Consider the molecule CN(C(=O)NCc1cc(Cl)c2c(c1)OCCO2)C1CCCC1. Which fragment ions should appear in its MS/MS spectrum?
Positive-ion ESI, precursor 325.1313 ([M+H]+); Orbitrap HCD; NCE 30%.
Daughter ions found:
58.029 8 C2H4NO+
69.070 21 C5H9+
100.112 19 C6H14N+
126.091 83 C7H12NO+
183.021 100 C9H8ClO2+
